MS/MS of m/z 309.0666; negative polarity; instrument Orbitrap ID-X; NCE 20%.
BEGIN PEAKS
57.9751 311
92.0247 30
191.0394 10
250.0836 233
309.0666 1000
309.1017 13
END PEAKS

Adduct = [M-H]-
Neutral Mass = 310.0749
Formula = C13H10N8S
Precursor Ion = C13H9N8S-
Fragments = 92.0247 C4H2N3-
Smiles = Cn1c(Sc2ncc(C#N)c(N)n2)nnc1-c1ccncc1
